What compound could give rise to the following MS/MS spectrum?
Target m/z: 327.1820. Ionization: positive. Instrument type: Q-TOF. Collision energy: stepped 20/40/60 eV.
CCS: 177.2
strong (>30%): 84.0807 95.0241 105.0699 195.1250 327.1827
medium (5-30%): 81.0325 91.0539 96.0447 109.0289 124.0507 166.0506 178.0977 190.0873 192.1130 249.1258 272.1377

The [M+H]+ assignment implies a neutral mass of 327.1820 - 1.0073 = 326.1747 Da.
Only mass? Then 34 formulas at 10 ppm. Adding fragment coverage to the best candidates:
C18H22N4O2 +1.4 ppm, 100%
C15H23FN4O3 -2.1 ppm, 98%
C16H27N2O3P -3.7 ppm, 100%
C11H19FN10O +6.1 ppm, 98%
Fragment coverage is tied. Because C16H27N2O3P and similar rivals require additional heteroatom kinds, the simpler C18H22N4O2 is chosen (+1.4 ppm; RDBE 10).
Identify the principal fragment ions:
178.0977 C9H12N3O+, loss of C9H11NO
124.0507 C5H6N3O+, loss of C13H17NO
105.0699 C8H9+, loss of C10H14N4O2
96.0447 C5H6NO+, loss of C13H17N3O
95.0241 C4H3N2O+, loss of C14H20N2O
91.0539 C7H7+, loss of C11H16N4O2; benzyl/tropylium
84.0807 C5H10N+, loss of C13H13N3O2; tetrahydropyridinium (piperidine type)
Putative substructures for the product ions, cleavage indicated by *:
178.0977 *C1CCN(C(=O)c2cc[nH]n2)CC1
105.0699 *CCc1ccccc1
95.0241 *C(=O)c1cc[nH]n1
91.0539 *Cc1ccccc1
The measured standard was 3-phenyl-N-[1-(1H-pyrazole-3-carbonyl)piperidin-4-yl]propanamide (C18H22N4O2), SMILES O=C(CCc1ccccc1)NC1CCN(C(=O)c2cc[nH]n2)CC1.
